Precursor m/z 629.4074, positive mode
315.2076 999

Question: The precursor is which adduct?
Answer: [2M+H]+
Question: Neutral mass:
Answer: 314.1994
Question: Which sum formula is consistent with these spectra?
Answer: C19H26N2O2
Question: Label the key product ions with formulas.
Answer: 315.2076 C19H27N2O2+
Question: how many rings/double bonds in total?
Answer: 8
Question: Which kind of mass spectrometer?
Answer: Bruker timsTOF Pro 2
Question: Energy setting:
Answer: 40 eV
Question: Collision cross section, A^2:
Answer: 252.9
